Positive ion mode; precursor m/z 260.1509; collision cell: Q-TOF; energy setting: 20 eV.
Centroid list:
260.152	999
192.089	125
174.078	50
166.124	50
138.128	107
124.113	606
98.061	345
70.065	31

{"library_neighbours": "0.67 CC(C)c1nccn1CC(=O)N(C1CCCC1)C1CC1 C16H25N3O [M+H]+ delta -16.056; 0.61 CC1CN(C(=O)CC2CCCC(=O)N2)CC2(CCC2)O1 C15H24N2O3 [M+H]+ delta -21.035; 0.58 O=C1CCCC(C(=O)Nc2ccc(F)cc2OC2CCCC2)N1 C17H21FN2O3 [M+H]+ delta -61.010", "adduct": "[M+H]+", "neutral_mass": "259.1433", "formula": "C13H17N5O", "smiles": "N(C(=O)Cn1cnc(C#N)n1)(C1CCCC1)C1CC1"}
